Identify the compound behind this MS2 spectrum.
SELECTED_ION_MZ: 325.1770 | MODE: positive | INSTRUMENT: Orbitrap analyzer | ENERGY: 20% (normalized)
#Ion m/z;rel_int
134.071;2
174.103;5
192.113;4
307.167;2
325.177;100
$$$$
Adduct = [M+H]+
Fragments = 192.113 C10H14N3O+, 174.103 C10H12N3+
Formula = C17H20N6O
Rdbe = 11
Groups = nitrile, pyridine
Smiles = Cc1cc(NCC2CCC(c3nc(C4CC4)n[nH]3)O2)c(C#N)cn1
